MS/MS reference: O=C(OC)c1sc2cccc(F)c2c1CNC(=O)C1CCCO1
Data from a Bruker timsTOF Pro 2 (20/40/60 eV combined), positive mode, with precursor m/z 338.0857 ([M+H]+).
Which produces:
145.011	3
152.010	3
165.018	22
178.997	5	C9H4FOS+
193.013	53	C10H6FOS+
208.024	7	C10H7FNOS+
223.024	100	C11H8FO2S+
338.087	6	C16H17FNO4S+
Ion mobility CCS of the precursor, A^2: 168.6
